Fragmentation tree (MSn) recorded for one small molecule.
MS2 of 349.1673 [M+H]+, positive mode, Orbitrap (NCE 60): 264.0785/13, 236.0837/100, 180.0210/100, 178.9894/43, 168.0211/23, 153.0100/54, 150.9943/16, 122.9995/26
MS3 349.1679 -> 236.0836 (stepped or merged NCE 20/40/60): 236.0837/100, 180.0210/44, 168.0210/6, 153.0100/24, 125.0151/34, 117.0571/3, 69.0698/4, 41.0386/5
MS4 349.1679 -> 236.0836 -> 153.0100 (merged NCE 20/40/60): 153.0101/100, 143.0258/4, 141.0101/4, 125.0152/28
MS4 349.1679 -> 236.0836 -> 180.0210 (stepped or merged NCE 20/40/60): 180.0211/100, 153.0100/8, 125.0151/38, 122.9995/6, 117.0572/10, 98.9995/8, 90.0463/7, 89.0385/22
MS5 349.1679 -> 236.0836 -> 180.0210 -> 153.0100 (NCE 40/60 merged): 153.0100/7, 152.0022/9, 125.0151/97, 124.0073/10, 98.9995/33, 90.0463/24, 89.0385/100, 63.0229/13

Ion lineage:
C19H26ClN2O2+ -(C6H11NO)-> C13H15ClNO+ -(C5H9N)-> C8H6ClO+
C19H26ClN2O2+ -(C6H11NO)-> C13H15ClNO+ -(C4H8)-> C9H7ClNO+ -(CHN)-> C8H6ClO+
- Suggest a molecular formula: C19H25ClN2O2
- Identify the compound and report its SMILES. O=C(Cc1c(Cl)cccc1C(=O)N1CCCCC1)N1CCCCC1
